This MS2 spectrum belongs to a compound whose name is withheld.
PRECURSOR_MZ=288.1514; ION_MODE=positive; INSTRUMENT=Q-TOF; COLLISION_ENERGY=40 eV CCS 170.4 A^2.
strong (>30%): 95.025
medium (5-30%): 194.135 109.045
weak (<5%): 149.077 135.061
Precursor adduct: [M+H]+. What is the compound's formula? C16H18FN3O. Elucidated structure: O=C(c1cc[nH]n1)N1CCC(Cc2ccc(F)cc2)CC1.
